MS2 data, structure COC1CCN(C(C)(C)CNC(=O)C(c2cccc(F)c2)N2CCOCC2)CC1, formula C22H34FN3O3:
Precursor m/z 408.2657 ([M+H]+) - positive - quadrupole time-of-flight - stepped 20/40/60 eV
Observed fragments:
> 84.0813 2 <C5H10N+>;
> 109.0454 3 <C7H6F+>;
> 116.1077 3 <C6H14NO+>;
> 123.0614 4;
> 150.0724 2 <C9H9FN+>;
> 194.0989 100 <C11H13FNO+>;
> 293.1664 8 <C16H22FN2O2+>;
> 408.2672 70 <C22H35FN3O3+>
